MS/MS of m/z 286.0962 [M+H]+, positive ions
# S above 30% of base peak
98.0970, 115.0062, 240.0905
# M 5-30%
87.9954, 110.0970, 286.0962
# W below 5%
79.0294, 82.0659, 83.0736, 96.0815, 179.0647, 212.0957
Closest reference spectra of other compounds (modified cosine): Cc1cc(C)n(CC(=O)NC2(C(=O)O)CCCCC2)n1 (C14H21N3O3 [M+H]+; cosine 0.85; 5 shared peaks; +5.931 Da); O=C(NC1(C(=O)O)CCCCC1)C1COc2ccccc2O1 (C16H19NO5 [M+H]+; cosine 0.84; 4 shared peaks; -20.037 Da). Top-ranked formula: C12H16ClN3O3. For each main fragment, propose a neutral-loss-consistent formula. 240.0905 C11H15ClN3O+; 115.0062 C4H4ClN2+; 110.0970 C7H12N+; 98.0970 C6H12N+; 79.0294 C4H3N2+. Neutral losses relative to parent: CH2O2 (formic acid (or H2O + CO)) to 240.0905. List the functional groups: carboxylic acid; amide; pyrrolidine; pyrazole; aryl chloride. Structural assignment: CC1(C)CCN(C(=O)Cn2cc(Cl)cn2)C1C(=O)O. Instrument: Bruker timsTOF Pro 2. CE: stepped 20/40/60 eV. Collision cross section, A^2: 165.0.
